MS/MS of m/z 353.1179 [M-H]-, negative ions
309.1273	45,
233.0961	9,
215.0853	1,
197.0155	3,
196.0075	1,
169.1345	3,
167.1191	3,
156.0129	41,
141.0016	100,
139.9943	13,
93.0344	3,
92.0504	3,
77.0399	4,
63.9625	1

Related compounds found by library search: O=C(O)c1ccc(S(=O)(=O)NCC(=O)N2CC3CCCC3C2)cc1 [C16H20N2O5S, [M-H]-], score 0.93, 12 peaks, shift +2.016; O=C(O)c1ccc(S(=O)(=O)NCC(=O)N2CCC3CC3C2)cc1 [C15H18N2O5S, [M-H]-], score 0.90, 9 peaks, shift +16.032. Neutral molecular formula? C16H22N2O5S. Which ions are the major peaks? 309.1273 C15H21N2O3S-, 233.0961 C9H17N2O3S-, 156.0129 C6H6NO2S-, 141.0016 C6H5O2S-, 139.9943 C6H4O2S-. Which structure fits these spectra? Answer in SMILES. CC1CCCCN(C(=O)CNS(=O)(=O)c2ccc(C(=O)O)cc2)C1. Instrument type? Bruker timsTOF Pro 2. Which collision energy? 40 eV. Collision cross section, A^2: 176.5.
